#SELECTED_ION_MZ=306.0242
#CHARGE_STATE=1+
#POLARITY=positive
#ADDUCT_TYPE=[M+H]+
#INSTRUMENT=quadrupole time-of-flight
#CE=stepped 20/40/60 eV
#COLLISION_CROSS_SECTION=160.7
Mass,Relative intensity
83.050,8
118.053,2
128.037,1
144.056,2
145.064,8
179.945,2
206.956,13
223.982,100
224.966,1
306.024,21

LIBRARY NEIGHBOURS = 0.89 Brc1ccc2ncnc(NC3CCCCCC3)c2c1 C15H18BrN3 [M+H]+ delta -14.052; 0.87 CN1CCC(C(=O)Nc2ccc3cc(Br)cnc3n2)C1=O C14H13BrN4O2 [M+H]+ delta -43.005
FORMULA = C13H12BrN3O
FRAGMENTS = 223.982 C8H7BrN3+, 206.956 C8H4BrN2+, 83.050 C5H7O+
SMILES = CC1CC1C(=O)Nc1ccc2cc(Br)cnc2n1
NAME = (1S,2S)-N-(6-bromo-1,8-naphthyridin-2-yl)-2-methylcyclopropane-1-carboxamide
